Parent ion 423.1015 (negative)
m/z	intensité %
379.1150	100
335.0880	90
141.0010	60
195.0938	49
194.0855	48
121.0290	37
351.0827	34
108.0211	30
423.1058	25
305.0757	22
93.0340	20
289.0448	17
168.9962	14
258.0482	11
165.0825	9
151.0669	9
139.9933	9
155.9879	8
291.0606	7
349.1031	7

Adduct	[M-H]-
Formula	C19H21FN2O6S
Fragments	289.0448 C14H10FN2O2S-, 258.0482 C10H11FN2O3S-, 195.0938 C10H12FN2O-, 168.9962 C7H5O3S-, 141.0010 C6H5O2S-, 121.0290 C7H5O2-, 108.0211 C6H4O2-, 93.0340 C6H5O-
Groups	carboxylic acid; aniline nitrogen; sulfonamide; benzene ring; morpholine; aryl fluoride
Smiles	CCOc1ccc(S(=O)(=O)Nc2cc(F)cc(N3CCOCC3)c2)cc1C(=O)O
Instrument	Orbitrap ID-X
Collision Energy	merged NCE 15/20/30/60
